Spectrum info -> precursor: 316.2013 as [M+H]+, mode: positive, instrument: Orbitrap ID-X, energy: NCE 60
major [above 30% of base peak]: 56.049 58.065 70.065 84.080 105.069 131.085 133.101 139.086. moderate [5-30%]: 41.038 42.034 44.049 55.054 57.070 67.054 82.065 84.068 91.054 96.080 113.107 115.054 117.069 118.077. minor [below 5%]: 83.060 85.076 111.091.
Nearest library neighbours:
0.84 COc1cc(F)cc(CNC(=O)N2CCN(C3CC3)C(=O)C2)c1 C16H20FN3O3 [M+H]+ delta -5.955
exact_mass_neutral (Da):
315.1947
Formula:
C18H25N3O2
Parent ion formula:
C18H26N3O2+
Detected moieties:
lactam; urea; benzene ring; piperazine
Tentative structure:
C1C(=O)N(C2CC2)CCN1C(=O)NCCc1c(C)cccc1C
